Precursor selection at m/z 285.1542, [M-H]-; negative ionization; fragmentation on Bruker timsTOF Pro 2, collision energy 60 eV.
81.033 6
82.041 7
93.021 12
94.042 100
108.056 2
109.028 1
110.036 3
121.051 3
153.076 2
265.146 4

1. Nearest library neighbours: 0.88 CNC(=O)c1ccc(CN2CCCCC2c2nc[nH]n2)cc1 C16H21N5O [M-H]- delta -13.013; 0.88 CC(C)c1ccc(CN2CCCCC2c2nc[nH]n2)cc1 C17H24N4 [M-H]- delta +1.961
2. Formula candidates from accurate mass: C12H25ClF2N2O (-3.0 ppm), C13H20F2N4O (+3.4 ppm), C10H24F2N4OS (-8.4 ppm); 13 CHNOPSFCl formulas within 10 ppm
3. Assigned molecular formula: C13H20F2N4O
4. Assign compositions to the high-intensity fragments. 265.146 C13H18FN4O-, 110.036 C4H4N3O-, 93.021 C3HN4-, 82.041 C3H4N3-, 81.033 C5H5O-
5. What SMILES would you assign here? FC1(F)CCC(CN2CCOCC2c2nc[nH]n2)CC1
